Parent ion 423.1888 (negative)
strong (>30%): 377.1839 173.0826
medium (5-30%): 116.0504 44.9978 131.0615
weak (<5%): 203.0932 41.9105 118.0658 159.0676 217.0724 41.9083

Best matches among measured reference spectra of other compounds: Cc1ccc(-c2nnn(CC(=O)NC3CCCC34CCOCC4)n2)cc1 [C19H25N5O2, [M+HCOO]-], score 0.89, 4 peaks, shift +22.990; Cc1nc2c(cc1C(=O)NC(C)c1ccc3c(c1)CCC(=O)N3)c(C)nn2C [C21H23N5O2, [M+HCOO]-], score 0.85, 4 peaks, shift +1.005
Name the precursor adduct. [M+HCOO]-
Molecular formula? C19H22N8O
Neutral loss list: CH2O2 (formic acid from the adduct) to 377.1839
Putative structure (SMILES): Cc1ccc(-c2nnn(CC(=O)NC3CCCN(c4cccnn4)C3)n2)cc1
Which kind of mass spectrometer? Orbitrap ID-X
Collision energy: merged NCE 15/20/60
